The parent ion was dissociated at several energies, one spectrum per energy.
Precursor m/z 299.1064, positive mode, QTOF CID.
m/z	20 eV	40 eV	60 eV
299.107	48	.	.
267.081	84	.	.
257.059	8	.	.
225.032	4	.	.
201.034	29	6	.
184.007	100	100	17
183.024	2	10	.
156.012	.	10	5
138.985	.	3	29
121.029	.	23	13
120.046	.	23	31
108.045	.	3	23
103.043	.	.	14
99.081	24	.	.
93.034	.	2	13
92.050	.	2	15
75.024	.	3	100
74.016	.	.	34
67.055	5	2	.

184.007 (C7H6NO3S+) dominates at low energy and 75.024 (C6H3+) at high energy.
Adduct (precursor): [M+H]+
Which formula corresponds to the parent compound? C13H18N2O4S
Can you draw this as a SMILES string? COCC(NC(=O)c1ccc(S(N)(=O)=O)cc1)C1CC1
Exam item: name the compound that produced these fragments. N-(1-cyclopropyl-2-methoxyethyl)-4-sulfamoylbenzamide
